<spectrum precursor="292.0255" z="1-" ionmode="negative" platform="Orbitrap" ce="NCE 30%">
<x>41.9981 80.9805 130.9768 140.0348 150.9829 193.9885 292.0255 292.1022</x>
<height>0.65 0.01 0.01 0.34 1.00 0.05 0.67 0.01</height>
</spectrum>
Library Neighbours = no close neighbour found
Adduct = [M-H]-
Candidate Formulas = C7H9F2N7S2 (-0.4 ppm), C17H11NS2 (-1.8 ppm), C11H10F3NO3S (-2.0 ppm), C7H17FNO4PS2 (+2.4 ppm), C8H11N3O7S (+3.4 ppm); 26 CHNOPSFCl formulas within 5 ppm
Formula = C11H10F3NO3S
Diagnostic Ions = 41.9981 = cyanate
Smiles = O=C(NCC1(C(=O)O)CC1)c1cscc1C(F)(F)F
